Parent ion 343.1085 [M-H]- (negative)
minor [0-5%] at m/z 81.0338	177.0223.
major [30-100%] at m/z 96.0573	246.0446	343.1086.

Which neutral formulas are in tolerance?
C18H20ClF3O (+0.9 ppm), C16H17ClN6O (+1.6 ppm), C12H21N6O2PS (-7.7 ppm), C16H22ClFN2OS (+9.4 ppm), C15H22FN2O2PS (+9.9 ppm); 81 CHNOPSFCl formulas within 10 ppm
Formula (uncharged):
C16H17ClN6O
Key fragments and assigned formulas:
246.0446 C12H9ClN3O-; 96.0573 C4H6N3-
Structure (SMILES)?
CCc1nncn1CCNC(=O)c1cc(-c2ccccc2Cl)[nH]n1
Instrument:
Bruker timsTOF Pro 2
Which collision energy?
20 eV
Collision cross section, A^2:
188.9
